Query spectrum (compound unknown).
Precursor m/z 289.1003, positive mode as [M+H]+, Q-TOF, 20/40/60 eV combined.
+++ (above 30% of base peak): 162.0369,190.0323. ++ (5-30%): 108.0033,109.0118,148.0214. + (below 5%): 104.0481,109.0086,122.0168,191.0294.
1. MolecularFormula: C15H16N2O2S
2. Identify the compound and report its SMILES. CN(C(=O)C12CCC(=O)N1c1ccccc1S2)C1CC1
